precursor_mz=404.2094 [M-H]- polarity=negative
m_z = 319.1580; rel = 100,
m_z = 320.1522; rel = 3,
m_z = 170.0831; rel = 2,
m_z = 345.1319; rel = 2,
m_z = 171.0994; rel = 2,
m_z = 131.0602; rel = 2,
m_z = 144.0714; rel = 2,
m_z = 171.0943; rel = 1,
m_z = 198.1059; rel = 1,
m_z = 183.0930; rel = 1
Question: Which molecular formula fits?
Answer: C23H27N5O2
Question: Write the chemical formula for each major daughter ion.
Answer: 319.1580 C19H19N4O-
Question: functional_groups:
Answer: amide; urea; benzene ring; piperidine; imidazole
Question: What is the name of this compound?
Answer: (3-{3-[1-(propan-2-yl)-1H-1,3-benzodiazol-2-yl]piperidine-1-carbonyl}phenyl)urea
Question: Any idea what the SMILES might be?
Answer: CC(C)n1c(C2CCCN(C(=O)c3cccc(NC(N)=O)c3)C2)nc2ccccc21
Question: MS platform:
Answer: Bruker timsTOF Pro 2
Question: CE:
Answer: 40 eV
Question: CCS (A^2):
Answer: 196.1
